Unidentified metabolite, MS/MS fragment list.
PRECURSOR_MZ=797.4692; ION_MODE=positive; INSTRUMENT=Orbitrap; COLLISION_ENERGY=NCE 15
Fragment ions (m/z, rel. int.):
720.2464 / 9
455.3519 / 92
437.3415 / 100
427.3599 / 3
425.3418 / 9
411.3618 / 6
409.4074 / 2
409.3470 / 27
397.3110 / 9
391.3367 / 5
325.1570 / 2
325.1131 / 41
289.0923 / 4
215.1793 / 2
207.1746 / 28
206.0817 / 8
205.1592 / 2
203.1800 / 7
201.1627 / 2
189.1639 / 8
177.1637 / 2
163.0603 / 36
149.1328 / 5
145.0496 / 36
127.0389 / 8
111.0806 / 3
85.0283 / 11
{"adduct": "[M+H]+", "formula": "C42H68O14", "class": "Prenol lipids / Terpene glycosides", "np_class": "Terpenoids > Triterpenoids > Oleanane triterpenoids", "smiles": "CC1(C)CCC2(C(=O)O)CCC3(C)C(=CCC4C5(C)CCC(OC6OC(CO)C(O)C(O)C6OC6OC(CO)C(O)C(O)C6O)C(C)(CO)C5CCC43C)C2C1", "name": "(3beta,5xi,9xi)-3-{[2-O-(beta-D-Glucopyranosyl)-beta-D-glucopyranosyl]oxy}-23-hydroxyolean-12-en-28-oic acid"}
